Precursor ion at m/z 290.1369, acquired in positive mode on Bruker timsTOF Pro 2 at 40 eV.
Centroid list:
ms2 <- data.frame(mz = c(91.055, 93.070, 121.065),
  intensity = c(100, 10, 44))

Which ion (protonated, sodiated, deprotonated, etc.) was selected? [M+H]+
How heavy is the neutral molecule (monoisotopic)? 289.1290
What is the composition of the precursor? C14H19F3NO2+
What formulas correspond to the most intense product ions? 121.065 C8H9O+; 93.070 C7H9+; 91.055 C7H7+
Interpret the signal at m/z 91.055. C7H7+
If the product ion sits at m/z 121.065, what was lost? C6H10F3NO
Are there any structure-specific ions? 91.055 = benzyl/tropylium
What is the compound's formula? C14H18F3NO2
Calc. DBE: 5
What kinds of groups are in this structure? alcohol; methoxy; tertiary amine; benzene ring; piperidine; trifluoromethyl
Canonical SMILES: COc1ccccc1CN1CCC(O)(C(F)(F)F)CC1
Which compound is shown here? 1-[(2-methoxyphenyl)methyl]-4-(trifluoromethyl)piperidin-4-ol
